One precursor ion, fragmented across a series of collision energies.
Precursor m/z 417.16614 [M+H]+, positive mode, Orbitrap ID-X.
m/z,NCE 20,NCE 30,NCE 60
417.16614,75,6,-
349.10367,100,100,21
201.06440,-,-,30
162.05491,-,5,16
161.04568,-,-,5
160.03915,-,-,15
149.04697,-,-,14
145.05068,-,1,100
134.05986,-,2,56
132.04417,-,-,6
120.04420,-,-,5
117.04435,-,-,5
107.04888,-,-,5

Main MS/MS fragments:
349.10367 C17H13N6O3+; 201.06440 C9H7N5O+; 162.05491 C9H8NO2+; 160.03915 C9H6NO2+; 149.04697 C8H7NO2+; 134.05986 C8H8NO+
Formula:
C22H20N6O3
Write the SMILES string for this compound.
O=C1COc2ccccc2N1Cc1nc(-c2ccc3c(c2)nnn3C2CCCC2)no1
